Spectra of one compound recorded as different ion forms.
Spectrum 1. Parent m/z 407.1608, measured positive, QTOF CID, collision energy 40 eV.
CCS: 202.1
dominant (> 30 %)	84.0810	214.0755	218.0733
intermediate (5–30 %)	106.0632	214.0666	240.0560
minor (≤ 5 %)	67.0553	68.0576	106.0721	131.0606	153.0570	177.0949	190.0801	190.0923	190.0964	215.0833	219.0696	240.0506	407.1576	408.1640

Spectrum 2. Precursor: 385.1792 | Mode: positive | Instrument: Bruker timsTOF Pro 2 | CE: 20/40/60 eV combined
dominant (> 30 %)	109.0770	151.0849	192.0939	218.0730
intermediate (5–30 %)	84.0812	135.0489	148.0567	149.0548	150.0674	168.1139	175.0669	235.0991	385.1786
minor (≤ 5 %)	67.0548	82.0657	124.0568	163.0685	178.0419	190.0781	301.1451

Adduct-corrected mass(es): 384.1716 from 407.1608 as [M+Na]+, 384.1719 from 385.1792 as [M+H]+.
Neutral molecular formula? C19H21FN6O2
Peak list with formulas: from the [M+Na]+ precursor, 218.0733 C11H9FN3O+; 214.0755 C10H10FN3Na+; 106.0632 C5H9NNa+; 84.0810 C5H10N+; 67.0553 C5H7+
Structure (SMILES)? Cc1nc(C2(NC(=O)Nc3cc(C)n(-c4cccc(F)c4)n3)CCCC2)no1
